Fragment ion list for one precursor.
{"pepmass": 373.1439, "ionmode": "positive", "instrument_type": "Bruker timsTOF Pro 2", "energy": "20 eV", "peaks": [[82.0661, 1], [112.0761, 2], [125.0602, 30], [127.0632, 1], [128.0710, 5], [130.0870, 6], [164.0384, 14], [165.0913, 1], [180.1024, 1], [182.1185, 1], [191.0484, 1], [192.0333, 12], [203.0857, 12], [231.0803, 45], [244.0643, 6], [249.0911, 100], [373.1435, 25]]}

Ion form [M+H]+; neutral M computed as 373.1439 - 1.0073 = 372.1366.
Candidates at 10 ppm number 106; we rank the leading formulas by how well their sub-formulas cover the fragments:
C16H24N2O6S +3.0 ppm, 100%
C18H21N4O3P +4.0 ppm, 100%
C14H26F2N2O3S2 +3.6 ppm, 99%
The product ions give C16H24N2O6S and C18H21N4O3P the same support; formula: C16H24N2O6S (+3.0 ppm, RDBE 6).
MS2 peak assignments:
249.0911 C9H17N2O4S+, loss of C7H8O2
244.0643 C10H14NO4S+, loss of C6H11NO2
231.0803 C9H15N2O3S+, loss of C7H10O3
192.0333 C6H10NO4S+, loss of C10H15NO2
164.0384 C5H10NO3S+, loss of C11H15NO3
130.0870 C6H12NO2+, loss of C10H13NO4S
125.0602 C7H9O2+, loss of C9H16N2O4S
Correct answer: COc1cccc(OC(C)CNS(=O)(=O)N2CCC(C(=O)O)CC2)c1 with formula C16H24N2O6S
